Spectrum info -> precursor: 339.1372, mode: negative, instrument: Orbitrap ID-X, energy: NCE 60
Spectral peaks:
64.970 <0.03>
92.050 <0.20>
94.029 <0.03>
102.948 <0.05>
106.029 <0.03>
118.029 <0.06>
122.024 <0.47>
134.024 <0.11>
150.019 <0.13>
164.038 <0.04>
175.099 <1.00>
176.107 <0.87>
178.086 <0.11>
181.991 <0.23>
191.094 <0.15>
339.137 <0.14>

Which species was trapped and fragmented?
[M-H]-
Monoisotopic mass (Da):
340.1457
Formula, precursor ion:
C16H23N2O4S-
Any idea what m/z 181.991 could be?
C7H4NO3S-
Neutral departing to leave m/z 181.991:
C9H19NO
Neutral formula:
C16H24N2O4S
Inferred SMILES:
CC(C)(C)C(=O)Nc1ccc(S(=O)(=O)NCC2CCCO2)cc1
